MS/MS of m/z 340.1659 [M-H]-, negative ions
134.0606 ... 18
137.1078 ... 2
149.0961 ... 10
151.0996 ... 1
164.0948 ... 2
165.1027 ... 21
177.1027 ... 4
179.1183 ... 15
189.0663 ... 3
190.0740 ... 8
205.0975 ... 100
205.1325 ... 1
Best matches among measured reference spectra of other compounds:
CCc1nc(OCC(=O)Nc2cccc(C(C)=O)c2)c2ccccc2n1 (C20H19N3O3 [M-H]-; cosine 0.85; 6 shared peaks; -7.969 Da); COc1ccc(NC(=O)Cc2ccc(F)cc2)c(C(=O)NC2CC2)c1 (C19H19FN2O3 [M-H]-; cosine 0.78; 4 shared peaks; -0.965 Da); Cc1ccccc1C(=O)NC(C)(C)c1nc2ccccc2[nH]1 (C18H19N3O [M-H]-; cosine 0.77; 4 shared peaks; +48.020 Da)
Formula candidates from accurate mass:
C15H27F3NO2P (+0.1 ppm), C14H32ClN3S2 (+1.6 ppm), C19H23N3O3 (-2.2 ppm), C10H25FN7O3P (-2.6 ppm); 21 CHNOPSFCl formulas within 5 ppm
Identify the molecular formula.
C19H23N3O3
Assigned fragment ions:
205.0975 C11H13N2O2-; 165.1027 C9H13N2O-; 134.0606 C8H8NO-
Functional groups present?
amide; ketone; benzene ring; pyrimidine
Elucidated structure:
CC(=O)c1cccc(NC(=O)Cn2c(C)nc(C(C)(C)C)cc2=O)c1
Instrument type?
Orbitrap ID-X
Energy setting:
NCE 60
